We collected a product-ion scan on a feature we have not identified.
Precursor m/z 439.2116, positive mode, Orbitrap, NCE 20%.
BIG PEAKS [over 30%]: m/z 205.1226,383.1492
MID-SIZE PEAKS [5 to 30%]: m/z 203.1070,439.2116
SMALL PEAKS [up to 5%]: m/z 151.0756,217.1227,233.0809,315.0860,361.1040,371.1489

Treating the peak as [M+H]+ leaves a neutral of 439.2116 - 1.0073 = 438.2043 Da.
Within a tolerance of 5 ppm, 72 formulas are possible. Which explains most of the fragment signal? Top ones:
C26H30O6 +0.2 ppm, 99%
C24H32F2O3S +0.7 ppm, 99%
C21H31ClN4O4 +2.1 ppm, 99%
C20H31N4O5P +2.5 ppm, 99%
Result: C26H30O6 (+0.2 ppm, RDBE 12). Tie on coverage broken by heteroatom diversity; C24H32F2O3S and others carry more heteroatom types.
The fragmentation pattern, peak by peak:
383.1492 C22H23O6+, loss of butene (C4H8)
217.1227 C14H17O2+, loss of C12H14O4
205.1226 C13H17O2+, loss of C13H14O4
203.1070 C13H15O2+, loss of C13H16O4
What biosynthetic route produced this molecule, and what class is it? Shikimates and Phenylpropanoids / Isoflavonoids
Source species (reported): Sophora tonkinensis, Sophora tomentosa
Annotated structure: Tomentosanol A (C26H30O6), C=CC(C)(C)c1cc(C2COc3cc(O)c(CC=C(C)C)c(O)c3C2=O)c(OC)cc1O
